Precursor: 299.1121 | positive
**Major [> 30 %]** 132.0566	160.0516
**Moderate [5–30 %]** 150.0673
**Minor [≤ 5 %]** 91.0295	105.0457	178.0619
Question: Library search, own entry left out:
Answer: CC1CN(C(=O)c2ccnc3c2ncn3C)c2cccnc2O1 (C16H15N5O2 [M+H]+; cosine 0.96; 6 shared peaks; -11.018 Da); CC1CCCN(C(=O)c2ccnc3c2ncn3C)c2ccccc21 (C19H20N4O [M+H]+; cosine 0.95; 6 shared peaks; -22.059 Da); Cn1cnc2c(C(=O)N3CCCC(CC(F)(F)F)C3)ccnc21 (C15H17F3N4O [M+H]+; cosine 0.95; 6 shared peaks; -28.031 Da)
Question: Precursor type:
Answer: [M+H]+
Question: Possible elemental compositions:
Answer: C13H13F3N4O (+2.3 ppm), C11H19FO8 (-5.3 ppm), C10H22N2O4S2 (+9.1 ppm); 39 CHNOPSFCl formulas within 10 ppm
Question: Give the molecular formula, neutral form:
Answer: C13H13F3N4O
Question: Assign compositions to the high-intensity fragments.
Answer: 160.0516 C8H6N3O+
Question: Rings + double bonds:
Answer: 8
Question: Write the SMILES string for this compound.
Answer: CN(C(=O)c1ccnc2c1ncn2C)C1(C(F)(F)F)CC1
Question: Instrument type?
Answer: Bruker timsTOF Pro 2
Question: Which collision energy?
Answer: 40 eV
Question: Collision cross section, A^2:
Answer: 160.0
